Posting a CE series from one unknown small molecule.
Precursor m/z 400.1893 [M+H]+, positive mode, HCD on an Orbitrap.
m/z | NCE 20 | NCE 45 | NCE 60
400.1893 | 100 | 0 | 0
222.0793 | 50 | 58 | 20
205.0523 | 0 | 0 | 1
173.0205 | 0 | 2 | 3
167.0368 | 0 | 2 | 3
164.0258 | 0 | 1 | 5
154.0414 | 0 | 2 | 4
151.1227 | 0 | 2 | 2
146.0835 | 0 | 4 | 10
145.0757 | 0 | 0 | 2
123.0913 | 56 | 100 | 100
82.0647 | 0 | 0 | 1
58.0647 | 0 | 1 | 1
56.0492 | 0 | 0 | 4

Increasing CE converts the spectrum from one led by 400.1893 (C21H27ClN5O+) to one led by 123.0913 (C7H11N2+).
Elemental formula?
C21H26ClN5O
Any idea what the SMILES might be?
Cc1nn(-c2ccc(Cl)cc2)c(NC(=O)C(C)Cc2c(C)nn(C)c2C)c1C
Compound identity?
N-[1-(4-chlorophenyl)-3,4-dimethyl-1H-pyrazol-5-yl]-2-methyl-3-(1,3,5-trimethyl-1H-pyrazol-4-yl)propanamide
